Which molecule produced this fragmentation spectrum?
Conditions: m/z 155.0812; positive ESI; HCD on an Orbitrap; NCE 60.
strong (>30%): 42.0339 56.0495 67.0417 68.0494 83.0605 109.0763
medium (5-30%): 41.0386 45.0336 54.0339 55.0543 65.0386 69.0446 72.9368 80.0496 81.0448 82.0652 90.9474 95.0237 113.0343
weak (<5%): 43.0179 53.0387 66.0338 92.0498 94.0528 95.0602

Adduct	[M+H]+
Formula	C7H10N2O2
Rdbe	4
Smiles	Cc1cnn(C(C)C(=O)O)c1
